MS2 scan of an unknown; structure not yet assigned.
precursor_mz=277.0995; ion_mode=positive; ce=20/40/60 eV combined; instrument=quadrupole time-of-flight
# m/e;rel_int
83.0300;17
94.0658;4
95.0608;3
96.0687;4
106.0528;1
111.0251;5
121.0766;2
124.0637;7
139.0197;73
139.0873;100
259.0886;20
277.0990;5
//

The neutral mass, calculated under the [M+H]+ assumption, is 277.0995 - 1.0073 = 276.0922 Da.
Of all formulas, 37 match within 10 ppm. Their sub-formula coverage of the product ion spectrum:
C11H14F2N2O4 +0.2 ppm, 100%
C7H13FN8OS +1.9 ppm, 100%
C14H13FN2O3 +4.4 ppm, 100%
C7H10F2N8O2 +9.9 ppm, 100%
Both C14H13FN2O3 and C11H14F2N2O4 account for the product ions equally. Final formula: C14H13FN2O3 (+4.4 ppm, RDBE 9).
Formulas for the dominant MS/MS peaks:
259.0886 C14H12FN2O2+, loss of water (H2O)
139.0197 C7H4FO2+, loss of C7H10N2O
111.0251 C6H4FO+, loss of C8H10N2O2
96.0687 C5H8N2+, loss of C9H6FO3
83.0300 C5H4F+, loss of C9H10N2O3
We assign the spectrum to 2-fluoro-4-hydroxy-N-(2-methoxy-5-methylpyridin-3-yl)benzamide, formula C14H13FN2O3, SMILES Oc1ccc(C(=O)Nc2cc(C)cnc2OC)c(F)c1.
